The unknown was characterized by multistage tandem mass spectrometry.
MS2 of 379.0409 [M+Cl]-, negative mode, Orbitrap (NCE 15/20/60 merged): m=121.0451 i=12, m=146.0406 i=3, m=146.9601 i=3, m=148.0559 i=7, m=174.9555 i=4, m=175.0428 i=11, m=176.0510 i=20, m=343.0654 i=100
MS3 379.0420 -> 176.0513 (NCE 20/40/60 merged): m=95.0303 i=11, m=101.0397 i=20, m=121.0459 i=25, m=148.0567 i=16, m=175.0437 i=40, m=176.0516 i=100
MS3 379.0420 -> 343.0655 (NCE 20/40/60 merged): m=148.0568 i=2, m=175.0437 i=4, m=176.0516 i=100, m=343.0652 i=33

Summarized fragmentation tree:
C18H14Cl2FN2O2- -(C8H7Cl2NO)-> C10H7FNO-
C18H14Cl2FN2O2- -(ClH)-> C18H13ClFN2O2-
Question: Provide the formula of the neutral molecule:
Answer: C18H14ClFN2O2
Question: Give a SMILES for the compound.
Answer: Cc1c(Cl)cccc1NC(=O)Cc1cc(-c2ccc(F)cc2)on1
